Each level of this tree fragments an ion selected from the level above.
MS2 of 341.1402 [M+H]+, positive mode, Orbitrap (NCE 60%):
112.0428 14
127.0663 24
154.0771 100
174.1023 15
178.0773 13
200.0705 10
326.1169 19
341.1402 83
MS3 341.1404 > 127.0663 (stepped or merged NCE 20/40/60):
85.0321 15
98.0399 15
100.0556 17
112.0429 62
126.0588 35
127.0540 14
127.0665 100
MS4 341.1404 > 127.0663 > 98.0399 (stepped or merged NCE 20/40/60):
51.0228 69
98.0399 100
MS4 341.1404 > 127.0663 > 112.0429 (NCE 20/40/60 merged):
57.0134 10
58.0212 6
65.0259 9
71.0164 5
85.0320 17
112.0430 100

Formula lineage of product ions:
C18H18FN4O2+ -(C12H10N2O2)-> C6H8FN2+ -(CH3N)-> C5H5FN+
C18H18FN4O2+ -(C12H10N2O2)-> C6H8FN2+ -(CH3)-> C5H5FN2+
- Which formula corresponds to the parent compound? C18H17FN4O2
- Enter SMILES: CCc1ncnc(N2CC3C(=O)N(c4ccccc4)C(=O)C3C2)c1F
